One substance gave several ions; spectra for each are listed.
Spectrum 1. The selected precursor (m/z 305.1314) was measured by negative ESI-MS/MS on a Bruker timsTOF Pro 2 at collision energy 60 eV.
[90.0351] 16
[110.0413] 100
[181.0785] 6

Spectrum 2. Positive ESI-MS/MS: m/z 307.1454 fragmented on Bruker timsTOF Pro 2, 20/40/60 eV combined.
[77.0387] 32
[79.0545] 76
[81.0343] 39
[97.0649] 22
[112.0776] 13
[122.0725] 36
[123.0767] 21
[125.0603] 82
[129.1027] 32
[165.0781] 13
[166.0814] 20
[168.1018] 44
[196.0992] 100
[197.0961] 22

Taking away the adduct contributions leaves 306.1387 from 305.1314 as [M-H]-, 306.1381 from 307.1454 as [M+H]+.
Q: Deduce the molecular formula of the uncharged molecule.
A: C16H19FN2O3
Q: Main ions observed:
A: from the [M+H]+ precursor, 196.0992 C10H14NO3+, 168.1018 C9H14NO2+, 125.0603 C7H9O2+, 122.0725 C8H10O+, 79.0545 C6H7+
Q: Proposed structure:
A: CN(CC(=O)Nc1cccc(F)c1)C(=O)C1CC2CCC1O2
